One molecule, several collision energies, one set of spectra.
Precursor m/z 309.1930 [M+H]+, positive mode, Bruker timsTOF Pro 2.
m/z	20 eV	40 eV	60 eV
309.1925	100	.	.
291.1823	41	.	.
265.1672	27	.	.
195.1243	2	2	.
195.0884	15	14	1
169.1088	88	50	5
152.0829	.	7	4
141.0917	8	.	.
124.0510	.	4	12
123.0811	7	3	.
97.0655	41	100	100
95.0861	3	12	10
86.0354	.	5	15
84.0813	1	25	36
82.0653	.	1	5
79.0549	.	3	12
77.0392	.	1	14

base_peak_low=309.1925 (C15H25N4O3+); base_peak_high=97.0655 (C6H9O+)
{"fragments": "291.1823 C15H23N4O2+, 265.1672 C13H21N4O2+, 195.0884 C8H11N4O2+, 169.1088 C7H13N4O+, 124.0510 C5H6N3O+, 97.0655 C6H9O+, 95.0861 C7H11+, 86.0354 C2H4N3O+", "formula": "C15H24N4O3", "smiles": "CC1OC(C)C(C(=O)N2CCC(n3cn[nH]c3=O)CC2)C1C"}
